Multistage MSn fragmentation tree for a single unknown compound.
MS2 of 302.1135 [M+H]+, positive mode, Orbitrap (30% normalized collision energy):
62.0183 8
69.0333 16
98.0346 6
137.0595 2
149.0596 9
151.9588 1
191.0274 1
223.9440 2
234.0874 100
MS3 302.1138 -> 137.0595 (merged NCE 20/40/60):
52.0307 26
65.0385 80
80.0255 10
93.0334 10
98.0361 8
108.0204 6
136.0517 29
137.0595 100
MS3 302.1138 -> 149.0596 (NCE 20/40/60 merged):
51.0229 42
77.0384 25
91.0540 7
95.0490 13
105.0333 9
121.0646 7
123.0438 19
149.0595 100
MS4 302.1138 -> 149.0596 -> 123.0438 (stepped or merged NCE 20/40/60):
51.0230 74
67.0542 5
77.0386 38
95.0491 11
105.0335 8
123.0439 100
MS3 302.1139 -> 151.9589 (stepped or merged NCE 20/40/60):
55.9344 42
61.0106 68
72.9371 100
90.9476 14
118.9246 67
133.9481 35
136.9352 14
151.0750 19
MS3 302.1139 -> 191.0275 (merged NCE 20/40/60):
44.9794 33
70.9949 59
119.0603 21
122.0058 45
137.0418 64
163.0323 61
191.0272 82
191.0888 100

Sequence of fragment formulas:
C15H16N3O4+ -(C7H7N3O2)-> C8H9O2+
C15H16N3O4+ -(C6H7N3O2)-> C9H9O2+ -(C2H2)-> C7H7O2+
1. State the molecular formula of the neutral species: C15H15N3O4
2. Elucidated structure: O=C(Nc1nnc(Cc2ccc3c(c2)OCCO3)o1)C1CC1
